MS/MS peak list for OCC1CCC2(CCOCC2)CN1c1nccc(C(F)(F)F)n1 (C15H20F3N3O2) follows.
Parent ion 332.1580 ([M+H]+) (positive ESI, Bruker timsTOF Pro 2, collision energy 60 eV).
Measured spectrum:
Mass,Relative
176.044,1000
144.037,456
147.017,446
77.040,443
91.055,434
188.044,431
156.038,416
79.055,395
202.060,387
129.026,368
190.060,344
164.044,303
102.016,245
105.071,204
117.027,189
149.033,160
